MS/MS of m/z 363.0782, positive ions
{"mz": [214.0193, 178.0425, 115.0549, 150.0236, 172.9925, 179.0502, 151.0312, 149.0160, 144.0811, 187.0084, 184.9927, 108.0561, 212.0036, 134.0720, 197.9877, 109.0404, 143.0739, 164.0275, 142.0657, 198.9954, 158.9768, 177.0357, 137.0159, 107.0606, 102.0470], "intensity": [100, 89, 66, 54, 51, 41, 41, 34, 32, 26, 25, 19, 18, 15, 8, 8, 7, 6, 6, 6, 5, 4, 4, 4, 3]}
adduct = [M+H]+
formula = C17H16Cl2N4O
name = 6,8-dichloro-2-{[3-(1-methyl-1H-pyrazol-4-yl)-1,2-oxazol-5-yl]methyl}-1,2,3,4-tetrahydroisoquinoline
smiles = Cn1cc(-c2cc(CN3CCc4cc(Cl)cc(Cl)c4C3)on2)cn1
instrument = Bruker timsTOF Pro 2
collision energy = 60 eV
ccs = 190.9
